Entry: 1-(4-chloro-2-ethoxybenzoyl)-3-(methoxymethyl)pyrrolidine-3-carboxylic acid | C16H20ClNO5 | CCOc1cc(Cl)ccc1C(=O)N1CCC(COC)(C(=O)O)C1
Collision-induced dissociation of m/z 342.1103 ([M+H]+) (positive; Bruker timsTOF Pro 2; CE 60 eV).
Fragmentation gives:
strong (>30%): 99.000 126.995 154.990
medium (5-30%): 72.984 91.054 102.047 119.050 120.057 165.011
CCS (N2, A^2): 177.1
